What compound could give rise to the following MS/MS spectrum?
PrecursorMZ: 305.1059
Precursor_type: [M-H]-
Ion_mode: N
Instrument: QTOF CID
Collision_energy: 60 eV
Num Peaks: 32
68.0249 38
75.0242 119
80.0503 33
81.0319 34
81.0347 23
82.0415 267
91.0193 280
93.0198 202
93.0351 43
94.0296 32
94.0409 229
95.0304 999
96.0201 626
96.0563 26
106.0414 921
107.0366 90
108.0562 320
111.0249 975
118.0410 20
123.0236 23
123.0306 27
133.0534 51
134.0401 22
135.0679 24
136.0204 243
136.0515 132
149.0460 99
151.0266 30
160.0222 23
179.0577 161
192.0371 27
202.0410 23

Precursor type [M-H]-; M(neutral) = 305.1059 + 1.0073 = 306.1132 Da.
Accurate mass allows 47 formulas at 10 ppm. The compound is C14H15FN4O3 (+1.2 ppm, 9 rings plus double bonds).
What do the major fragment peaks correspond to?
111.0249 C6H4FO-, loss of C8H10N4O2
108.0562 C5H6N3-, loss of C9H8FNO3
106.0414 C5H4N3-, loss of C9H10FNO3
96.0201 C3H2N3O-, loss of C11H12FNO2
95.0304 C6H4F-, loss of C8H10N4O3
91.0193 C6H3O-, loss of C8H11FN4O2
82.0415 C3H4N3-, loss of C11H10FNO3
Fragments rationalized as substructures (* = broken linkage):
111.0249 *Oc1ccc(F)cc1*
96.0201 *OC(*)c1ncn[nH]1
95.0304 *c1ccc(F)cc1*
82.0415 *C(*)c1ncn[nH]1
On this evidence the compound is 5-fluoro-2-methoxy-N-[(2R,3S)-2-(1H-1,2,4-triazol-5-yl)oxolan-3-yl]benzamide (C14H15FN4O3), SMILES COc1ccc(F)cc1C(=O)NC1CCOC1c1ncn[nH]1.
